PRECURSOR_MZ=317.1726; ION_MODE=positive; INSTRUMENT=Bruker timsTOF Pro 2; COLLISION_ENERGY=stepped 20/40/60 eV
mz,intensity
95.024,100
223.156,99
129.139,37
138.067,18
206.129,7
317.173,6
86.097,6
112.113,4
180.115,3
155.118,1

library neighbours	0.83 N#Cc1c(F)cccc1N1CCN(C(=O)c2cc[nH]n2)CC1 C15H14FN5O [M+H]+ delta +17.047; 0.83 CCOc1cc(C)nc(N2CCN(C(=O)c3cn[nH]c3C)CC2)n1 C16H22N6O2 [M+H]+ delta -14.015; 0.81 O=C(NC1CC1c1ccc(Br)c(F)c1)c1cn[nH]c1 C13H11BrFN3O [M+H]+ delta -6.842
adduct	[M+H]+
formula	C15H20N6O2
precursor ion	C15H21N6O2+
fragments	223.156 C11H19N4O+, 206.129 C11H16N3O+, 138.067 C6H8N3O+, 129.139 C7H17N2+, 95.024 C4H3N2O+
rdbe	9
smiles	CCCC1CN(C(=O)c2cn[nH]c2)CCN1C(=O)c1cn[nH]c1
name	2-propyl-1,4-bis(1H-pyrazole-4-carbonyl)piperazine
